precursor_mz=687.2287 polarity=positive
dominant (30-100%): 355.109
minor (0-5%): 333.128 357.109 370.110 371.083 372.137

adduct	[2M+Na]+
formula	C17H20N2O3S
instrument	Bruker timsTOF Pro 2
collision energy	20 eV
ccs	253.2
